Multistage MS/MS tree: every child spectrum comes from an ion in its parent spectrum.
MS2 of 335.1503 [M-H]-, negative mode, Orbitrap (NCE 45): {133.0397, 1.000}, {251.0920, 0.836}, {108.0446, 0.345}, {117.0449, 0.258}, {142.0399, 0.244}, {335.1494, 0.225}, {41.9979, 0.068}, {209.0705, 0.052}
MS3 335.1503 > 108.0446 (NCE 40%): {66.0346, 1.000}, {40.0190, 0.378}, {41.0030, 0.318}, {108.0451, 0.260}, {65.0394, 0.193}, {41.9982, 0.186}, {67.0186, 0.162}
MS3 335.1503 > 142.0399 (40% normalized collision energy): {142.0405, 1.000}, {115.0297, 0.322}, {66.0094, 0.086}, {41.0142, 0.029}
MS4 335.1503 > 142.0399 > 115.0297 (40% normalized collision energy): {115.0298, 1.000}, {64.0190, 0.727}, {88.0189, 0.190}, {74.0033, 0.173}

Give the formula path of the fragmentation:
C19H19N4O2- -(C13H13N3O)-> C6H6NO-
What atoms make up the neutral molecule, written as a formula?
C19H20N4O2
Inferred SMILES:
Oc1cccc(Nc2nc(NCC3CCCO3)c3ccccc3n2)c1
Which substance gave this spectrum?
GNF-Pf-2034
